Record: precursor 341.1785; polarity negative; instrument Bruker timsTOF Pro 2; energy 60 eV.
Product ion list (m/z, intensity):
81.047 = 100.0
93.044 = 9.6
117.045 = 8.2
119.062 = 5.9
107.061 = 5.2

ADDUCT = [M-H]-
NEUTRAL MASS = 342.1856
PRECURSOR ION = C19H22FN4O-
FRAGMENTS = 117.045 C7H5N2-, 107.061 C6H7N2-, 93.044 C5H5N2-
FORMULA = C19H23FN4O
RDBE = 10
GROUPS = urea, benzene ring, pyrrolidine, imidazole, aryl fluoride
SMILES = O=C(NC1CCc2[nH]cnc2C1)N1CCC(Cc2ccc(F)cc2)C1
